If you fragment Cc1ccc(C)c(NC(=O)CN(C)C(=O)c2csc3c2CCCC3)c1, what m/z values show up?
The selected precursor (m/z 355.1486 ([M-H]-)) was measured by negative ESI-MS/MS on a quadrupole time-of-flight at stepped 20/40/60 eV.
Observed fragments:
mass	Height
355.149	1.00
234.060	0.32
219.036	0.16
208.080	0.83
180.086	0.08
174.092	0.12
137.043	0.14
120.082	0.22
Ion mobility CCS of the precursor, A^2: 191.5
